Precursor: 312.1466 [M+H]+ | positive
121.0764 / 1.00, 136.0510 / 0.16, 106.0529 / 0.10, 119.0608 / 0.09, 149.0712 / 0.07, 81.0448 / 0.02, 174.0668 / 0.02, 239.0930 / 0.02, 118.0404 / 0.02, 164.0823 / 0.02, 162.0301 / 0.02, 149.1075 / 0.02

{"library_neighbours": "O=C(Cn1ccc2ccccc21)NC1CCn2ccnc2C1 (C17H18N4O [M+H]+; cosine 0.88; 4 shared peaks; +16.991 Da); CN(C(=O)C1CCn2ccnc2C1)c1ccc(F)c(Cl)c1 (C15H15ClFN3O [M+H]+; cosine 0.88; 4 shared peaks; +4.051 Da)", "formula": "C16H17N5O2", "precursor_ion": "C16H18N5O2+", "fragments": "136.0510 C6H6N3O+, 121.0764 C7H9N2+, 119.0608 C7H7N2+, 106.0529 C6H6N2+", "groups": "pyridine; imidazole", "smiles": "CCOc1ncccc1-c1noc(C2CCCc3nccn32)n1", "instrument": "Bruker timsTOF Pro 2", "collision_energy": "40 eV", "ccs": "175.9"}
